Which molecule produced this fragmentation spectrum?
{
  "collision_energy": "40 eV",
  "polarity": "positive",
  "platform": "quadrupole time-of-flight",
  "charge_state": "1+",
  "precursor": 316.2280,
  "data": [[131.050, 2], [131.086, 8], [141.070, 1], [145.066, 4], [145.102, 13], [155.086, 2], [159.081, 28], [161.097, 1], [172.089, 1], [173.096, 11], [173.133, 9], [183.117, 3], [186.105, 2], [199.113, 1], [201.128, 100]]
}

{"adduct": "[M+H]+", "precursor_ion": "C20H30NO2+", "fragments": "201.128 C14H17O+; 173.133 C13H17+; 173.096 C12H13O+; 159.081 C11H11O+; 145.102 C11H13+; 145.066 C10H9O+; 131.086 C10H11+", "formula": "C20H29NO2", "smiles": "OC1CCC(NC2CCCOc3cc4c(cc32)CCCC4)CC1", "name": "4-({2H,3H,4H,5H,7H,8H,9H,10H-naphtho[2,3-b]oxepin-5-yl}amino)cyclohexan-1-ol"}
